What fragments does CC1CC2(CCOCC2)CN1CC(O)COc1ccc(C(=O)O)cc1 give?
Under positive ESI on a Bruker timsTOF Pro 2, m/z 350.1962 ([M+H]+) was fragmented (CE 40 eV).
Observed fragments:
major (>30%): [168.1390 [C10H18NO+] 194.1545 [C12H20NO+] 350.1963 [C19H28NO5+]]
moderate (5-30%): [95.0852 [C7H11+] 105.0698 [C8H9+] 148.1129 [C10H14N+] 154.1231 [C9H16NO+] 196.1703 [C12H22NO+] 212.1649 [C12H22NO2+] 332.1852 [C19H26NO4+]]
Ion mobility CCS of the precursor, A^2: 187.9
